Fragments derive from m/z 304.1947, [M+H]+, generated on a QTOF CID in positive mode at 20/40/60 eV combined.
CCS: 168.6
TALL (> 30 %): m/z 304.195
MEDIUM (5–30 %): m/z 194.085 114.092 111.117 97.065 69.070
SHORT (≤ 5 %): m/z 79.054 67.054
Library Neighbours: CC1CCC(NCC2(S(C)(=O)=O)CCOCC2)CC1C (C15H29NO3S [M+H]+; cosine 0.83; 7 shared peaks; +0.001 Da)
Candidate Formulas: C15H27ClFN3 (-1.1 ppm), C15H29NO3S (+2.0 ppm), C15H26FNO4 (+9.4 ppm); 7 CHNOPSFCl formulas within 10 ppm
Formula: C15H29NO3S
Precursor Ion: C15H30NO3S+
Fragments: 194.085 C7H16NO3S+, 114.092 C6H12NO+, 111.117 C8H15+, 97.065 C6H9O+, 79.054 C6H7+, 69.070 C5H9+, 67.054 C5H7+
Smiles: CC1CCCC(NCC2(S(C)(=O)=O)CCOCC2)C1C
